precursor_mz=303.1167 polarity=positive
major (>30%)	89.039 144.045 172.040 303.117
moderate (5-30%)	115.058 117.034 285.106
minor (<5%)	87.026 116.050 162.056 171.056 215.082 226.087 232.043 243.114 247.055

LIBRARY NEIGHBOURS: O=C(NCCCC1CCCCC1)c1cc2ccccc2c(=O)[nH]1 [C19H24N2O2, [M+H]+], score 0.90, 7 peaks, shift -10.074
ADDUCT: [M+H]+
FORMULA: C16H18N2O2S
SMILES: CC1(C)CN(C(=O)c2cc3ccccc3c(=O)[nH]2)CCS1
INSTRUMENT: Bruker timsTOF Pro 2
COLLISION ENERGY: 20/40/60 eV combined
CCS: 169.0
